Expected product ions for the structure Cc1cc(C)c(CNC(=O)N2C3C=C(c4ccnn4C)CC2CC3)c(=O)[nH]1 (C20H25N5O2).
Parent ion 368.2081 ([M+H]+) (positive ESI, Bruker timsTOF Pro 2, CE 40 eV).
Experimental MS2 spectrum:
91.0551[3] C7H7+
95.0611[4] C5H7N2+
108.0813[4] C7H10N+
136.0762[100] C8H10NO+
147.0922[7] C9H11N2+
173.1077[16] C11H13N2+
190.1344[13] C11H16N3+
Collision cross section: 192.2
